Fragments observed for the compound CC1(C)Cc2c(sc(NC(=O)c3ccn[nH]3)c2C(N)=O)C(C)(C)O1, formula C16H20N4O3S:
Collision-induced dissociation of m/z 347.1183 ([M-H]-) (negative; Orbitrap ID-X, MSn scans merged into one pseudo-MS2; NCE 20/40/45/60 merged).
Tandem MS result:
Product m/z	int
271.065	100
347.116	99
178.033	63
246.070	45
92.025	41
163.010	35
41.998	19
110.036	15
67.030	14
329.106	11
162.002	10
243.059	8
227.028	8
136.015	7
64.019	6
236.074	6
